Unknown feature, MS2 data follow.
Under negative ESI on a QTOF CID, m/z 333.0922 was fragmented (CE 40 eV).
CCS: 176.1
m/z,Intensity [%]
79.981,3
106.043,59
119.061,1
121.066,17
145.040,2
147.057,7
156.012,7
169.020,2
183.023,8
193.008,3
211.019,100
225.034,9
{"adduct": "[M-H]-", "neutral_mass": "334.0987", "formula": "C16H18N2O4S", "smiles": "COc1cccc(CC(=O)NCc2cccc(S(N)(=O)=O)c2)c1"}
